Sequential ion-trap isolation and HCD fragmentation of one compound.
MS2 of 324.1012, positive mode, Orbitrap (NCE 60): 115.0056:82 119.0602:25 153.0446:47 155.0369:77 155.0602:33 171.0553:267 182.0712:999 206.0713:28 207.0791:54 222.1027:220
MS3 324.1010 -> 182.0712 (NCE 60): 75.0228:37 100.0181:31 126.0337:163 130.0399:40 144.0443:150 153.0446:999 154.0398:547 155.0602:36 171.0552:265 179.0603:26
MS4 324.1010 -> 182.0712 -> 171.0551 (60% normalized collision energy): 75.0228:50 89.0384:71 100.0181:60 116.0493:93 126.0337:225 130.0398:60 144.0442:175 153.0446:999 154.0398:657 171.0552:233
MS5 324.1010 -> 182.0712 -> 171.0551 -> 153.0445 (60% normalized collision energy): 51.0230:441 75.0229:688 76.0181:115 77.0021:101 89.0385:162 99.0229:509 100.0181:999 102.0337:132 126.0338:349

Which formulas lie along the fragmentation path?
C17H15ClN5+ -(C6H7ClN2)-> C11H8N3+
Ionized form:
[M+H]+
Which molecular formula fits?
C17H14ClN5
Putative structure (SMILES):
N#Cc1cc(N2CC(Cn3cc(Cl)cn3)C2)nc2ccccc12
